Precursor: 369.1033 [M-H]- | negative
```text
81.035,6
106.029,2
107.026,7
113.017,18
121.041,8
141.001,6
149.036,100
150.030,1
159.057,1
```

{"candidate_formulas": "C18H18N4O3S (+1.7 ppm), C15H16F2N4O5 (+4.6 ppm), C16H15FN8S (-5.0 ppm), C8H19ClF4N8S (+7.5 ppm); 124 CHNOPSFCl formulas within 10 ppm", "formula": "C18H18N4O3S", "groups": "amide, pyridine, furan, thiazole", "smiles": "Cc1occc1C(=O)Nc1nc(CC(=O)NCCc2cccnc2)cs1", "name": "2-methyl-N-[4-({[2-(pyridin-3-yl)ethyl]carbamoyl}methyl)-1,3-thiazol-2-yl]furan-3-carboxamide", "instrument": "Bruker timsTOF Pro 2", "collision_energy": "60 eV", "ccs": "184.3"}
